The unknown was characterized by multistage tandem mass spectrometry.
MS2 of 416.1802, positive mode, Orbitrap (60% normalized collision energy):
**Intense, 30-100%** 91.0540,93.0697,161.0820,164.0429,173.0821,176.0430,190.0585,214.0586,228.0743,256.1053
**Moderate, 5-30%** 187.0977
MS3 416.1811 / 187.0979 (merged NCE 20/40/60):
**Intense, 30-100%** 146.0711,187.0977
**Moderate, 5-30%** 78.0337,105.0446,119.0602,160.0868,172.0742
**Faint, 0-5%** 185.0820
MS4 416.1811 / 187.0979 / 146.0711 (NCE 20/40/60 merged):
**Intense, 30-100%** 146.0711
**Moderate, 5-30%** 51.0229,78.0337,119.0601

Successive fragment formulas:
C20H21F3N7+, minus C10H10F3N3 gives C10H11N4+, minus C2H3N gives C8H8N3+
{"adduct": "[M+H]+", "formula": "C20H20F3N7", "smiles": "Cc1nc(N2CC3CC(C)N(c4nccc(C(F)(F)F)n4)C3C2)c2ccncc2n1"}
